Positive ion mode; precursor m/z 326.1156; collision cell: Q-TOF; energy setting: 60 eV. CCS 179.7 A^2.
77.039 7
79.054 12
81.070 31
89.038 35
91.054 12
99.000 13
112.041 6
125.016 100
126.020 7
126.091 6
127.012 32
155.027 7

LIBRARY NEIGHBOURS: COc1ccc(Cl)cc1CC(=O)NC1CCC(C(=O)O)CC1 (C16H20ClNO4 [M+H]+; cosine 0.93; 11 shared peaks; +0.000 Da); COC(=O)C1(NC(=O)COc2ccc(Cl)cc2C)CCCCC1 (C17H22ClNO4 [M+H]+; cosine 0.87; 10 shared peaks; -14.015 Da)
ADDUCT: [M+H]+
FORMULA: C16H20ClNO4
FRAGMENTS: 125.016 C7H6Cl+; 89.038 C7H5+; 81.070 C6H9+
SMILES: Cc1cc(Cl)ccc1OCC(=O)NC1CCC(C(=O)O)CC1
NAME: 4-[2-(4-chloro-2-methylphenoxy)acetamido]cyclohexane-1-carboxylic acid
